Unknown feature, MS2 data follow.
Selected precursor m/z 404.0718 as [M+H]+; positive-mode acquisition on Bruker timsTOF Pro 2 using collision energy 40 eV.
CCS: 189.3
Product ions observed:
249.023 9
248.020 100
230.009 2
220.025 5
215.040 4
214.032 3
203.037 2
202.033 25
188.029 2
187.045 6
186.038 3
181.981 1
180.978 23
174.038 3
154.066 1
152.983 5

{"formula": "C16H16F3N3O2S2", "smiles": "O=C(CNC(=O)c1c(-n2cccc2)sc2c1CCSC2)NCC(F)(F)F"}
